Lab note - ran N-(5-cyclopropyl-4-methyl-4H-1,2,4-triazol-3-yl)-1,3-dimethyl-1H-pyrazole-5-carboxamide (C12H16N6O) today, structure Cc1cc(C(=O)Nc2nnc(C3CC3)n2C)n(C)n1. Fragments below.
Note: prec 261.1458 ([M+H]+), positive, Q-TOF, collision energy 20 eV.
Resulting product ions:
large, >30%: 165.0777 [C7H9N4O+], 261.1466 [C12H17N6O+]
medium, 5-30%: 97.0765 [C5H9N2+], 123.0560 [C6H7N2O+]
CCS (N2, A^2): 163.1
